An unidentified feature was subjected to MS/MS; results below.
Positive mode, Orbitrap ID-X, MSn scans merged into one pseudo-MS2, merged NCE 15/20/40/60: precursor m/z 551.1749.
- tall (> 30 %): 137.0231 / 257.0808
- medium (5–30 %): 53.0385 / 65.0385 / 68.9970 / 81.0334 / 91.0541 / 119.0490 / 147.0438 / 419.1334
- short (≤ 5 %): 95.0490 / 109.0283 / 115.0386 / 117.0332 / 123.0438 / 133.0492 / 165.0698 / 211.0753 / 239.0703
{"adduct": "[M+H]+", "formula": "C26H30O13", "groups": "ketone, phenol, alcohol, glycoside, benzene ring", "smiles": "C1(O)(CO)COC(OC2C(Oc3ccc(C=CC(=O)c4ccc(O)cc4O)cc3)OC(CO)C(O)C2O)C1O", "name": "Isoliquiritin apioside", "main_genus": "Glycyrrhiza"}
